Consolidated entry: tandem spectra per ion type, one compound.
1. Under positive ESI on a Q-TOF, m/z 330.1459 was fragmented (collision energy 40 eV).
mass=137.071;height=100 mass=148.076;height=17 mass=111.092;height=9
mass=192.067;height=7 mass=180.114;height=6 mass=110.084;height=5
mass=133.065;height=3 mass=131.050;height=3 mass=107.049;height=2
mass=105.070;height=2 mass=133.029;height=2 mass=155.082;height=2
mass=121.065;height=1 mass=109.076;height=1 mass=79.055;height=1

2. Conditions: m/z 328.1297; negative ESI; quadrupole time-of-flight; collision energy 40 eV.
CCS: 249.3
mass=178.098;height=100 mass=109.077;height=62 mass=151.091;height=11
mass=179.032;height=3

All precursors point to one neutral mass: 329.1386 from 330.1459 as [M+H]+, 329.1370 from 328.1297 as [M-H]-.
1. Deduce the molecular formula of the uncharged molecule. C17H19N3O4
2. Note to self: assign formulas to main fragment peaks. from the [M+H]+ precursor, 192.067 C10H10NO3+; 180.114 C9H14N3O+; 148.076 C9H10NO+; 137.071 C7H9N2O+; 111.092 C6H11N2+
3. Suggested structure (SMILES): N1(C(=O)c2c(C)nn(C)c2C)CCOc2ccccc2C1C(=O)O
